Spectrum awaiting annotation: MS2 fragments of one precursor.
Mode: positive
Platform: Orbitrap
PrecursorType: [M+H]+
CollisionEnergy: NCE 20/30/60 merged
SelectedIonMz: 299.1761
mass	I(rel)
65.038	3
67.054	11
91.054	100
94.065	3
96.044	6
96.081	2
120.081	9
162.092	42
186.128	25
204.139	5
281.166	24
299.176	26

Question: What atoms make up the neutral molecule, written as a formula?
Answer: C18H22N2O2
Question: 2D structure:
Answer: O=c1ccccn1CC1(O)CCN(Cc2ccccc2)CC1
